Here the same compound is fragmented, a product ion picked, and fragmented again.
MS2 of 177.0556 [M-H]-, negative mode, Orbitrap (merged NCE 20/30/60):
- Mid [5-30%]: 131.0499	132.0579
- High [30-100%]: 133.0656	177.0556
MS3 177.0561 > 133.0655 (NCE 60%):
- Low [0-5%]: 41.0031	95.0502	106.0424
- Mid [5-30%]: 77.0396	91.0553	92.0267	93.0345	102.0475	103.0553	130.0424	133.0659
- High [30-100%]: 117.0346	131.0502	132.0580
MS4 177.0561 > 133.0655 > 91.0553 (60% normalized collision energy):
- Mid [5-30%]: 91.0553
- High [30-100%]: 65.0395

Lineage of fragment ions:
C10H9O3- -(CO2)-> C9H9O- -(C2H2O)-> C7H7-
Formula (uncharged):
C10H10O3
Translate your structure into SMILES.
CCC1OC(=O)c2cc(O)ccc21
Name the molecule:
3-ethyl-6-hydroxyphthalide
Organism(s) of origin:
Curvularia lunata
